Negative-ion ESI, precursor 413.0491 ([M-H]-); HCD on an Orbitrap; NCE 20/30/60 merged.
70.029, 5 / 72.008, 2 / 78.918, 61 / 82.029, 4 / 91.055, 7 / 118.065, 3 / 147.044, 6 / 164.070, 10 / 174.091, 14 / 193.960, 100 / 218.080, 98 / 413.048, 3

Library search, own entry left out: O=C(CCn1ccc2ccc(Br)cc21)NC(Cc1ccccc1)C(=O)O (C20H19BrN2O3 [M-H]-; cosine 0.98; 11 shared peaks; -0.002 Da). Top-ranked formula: C20H19BrN2O3. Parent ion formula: C20H18BrN2O3-. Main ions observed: 218.080 C12H12NO3-, 193.960 C8H5BrN-, 174.091 C11H12NO-, 164.070 C9H10NO2-, 78.918 Br-. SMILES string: O=C(CCn1ccc2cc(Br)ccc21)NC(Cc1ccccc1)C(=O)O.
